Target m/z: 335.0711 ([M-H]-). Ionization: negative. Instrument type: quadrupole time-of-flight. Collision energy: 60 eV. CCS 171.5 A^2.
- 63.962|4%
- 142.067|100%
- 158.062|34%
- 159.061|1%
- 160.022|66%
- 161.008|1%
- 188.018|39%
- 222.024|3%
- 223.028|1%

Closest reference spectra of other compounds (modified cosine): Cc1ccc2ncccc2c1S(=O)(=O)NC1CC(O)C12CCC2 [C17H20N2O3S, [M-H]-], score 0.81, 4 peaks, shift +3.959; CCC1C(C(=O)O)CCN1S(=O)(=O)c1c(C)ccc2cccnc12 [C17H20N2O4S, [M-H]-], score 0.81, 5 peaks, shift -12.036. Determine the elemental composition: C15H16N2O5S. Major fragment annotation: 188.018 C10H6NOS-, 160.022 C9H6NS-, 142.067 C10H8N-, 63.962 O2S-. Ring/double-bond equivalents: 9. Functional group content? carboxylic acid, sulfonamide, benzene ring, pyridine, morpholine. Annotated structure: Cc1ccc2ncccc2c1S(=O)(=O)N1CCOCC1C(=O)O.
